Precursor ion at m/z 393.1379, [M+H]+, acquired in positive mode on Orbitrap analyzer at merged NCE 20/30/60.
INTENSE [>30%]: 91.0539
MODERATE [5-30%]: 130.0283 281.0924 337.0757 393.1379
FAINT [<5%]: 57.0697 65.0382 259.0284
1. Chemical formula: C21H20N4O2S
2. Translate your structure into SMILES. CCC(C)Sc1nnc(-c2nn(Cc3ccccc3)c(=O)c3ccccc23)o1
